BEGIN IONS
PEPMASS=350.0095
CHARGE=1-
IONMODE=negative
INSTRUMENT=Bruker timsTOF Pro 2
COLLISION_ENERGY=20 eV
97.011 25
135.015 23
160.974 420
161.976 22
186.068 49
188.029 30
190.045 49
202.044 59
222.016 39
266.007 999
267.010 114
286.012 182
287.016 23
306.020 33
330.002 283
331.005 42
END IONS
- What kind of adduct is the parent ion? [M-H]-
- What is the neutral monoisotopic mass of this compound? 351.0159
- Elemental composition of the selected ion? C11H10F2N3O4S2-
- Which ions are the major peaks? 330.002 C11H9FN3O4S2-; 306.020 C10H10F2N3O2S2-; 286.012 C10H9FN3O2S2-; 266.007 C10H8N3O2S2-; 160.974 C5H5O2S2-
- Identify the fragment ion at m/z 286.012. C10H9FN3O2S2-
- From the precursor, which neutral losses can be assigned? FH (hydrogen fluoride) to 330.002, CO2 (carbon dioxide) to 306.020
- Deduce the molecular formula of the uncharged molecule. C11H11F2N3O4S2
- What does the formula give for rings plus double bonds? 7
- Key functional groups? carboxylic acid, aniline nitrogen, sulfonamide, thiophene, pyrazole
- Elucidated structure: Cc1[nH]nc(C(F)F)c1NS(=O)(=O)c1cc(C(=O)O)sc1C
- Compound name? 4-{[3-(difluoromethyl)-5-methyl-1H-pyrazol-4-yl]sulfamoyl}-5-methylthiophene-2-carboxylic acid
